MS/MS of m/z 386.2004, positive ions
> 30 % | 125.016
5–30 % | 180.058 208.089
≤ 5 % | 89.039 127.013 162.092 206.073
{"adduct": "[M+H]+", "neutral_mass": "385.1921", "candidate_formulas": "C22H28ClN3O (+2.7 ppm), C16H33Cl2N3O3 (+8.4 ppm), C15H33FN3O3PS (-8.6 ppm); 57 CHNOPSFCl formulas within 10 ppm", "formula": "C22H28ClN3O", "smiles": "C1CC(NC2CCCOC2c2ccncc2)CCN1Cc1ccc(Cl)cc1", "instrument": "Bruker timsTOF Pro 2", "collision_energy": "40 eV", "ccs": "192.5"}
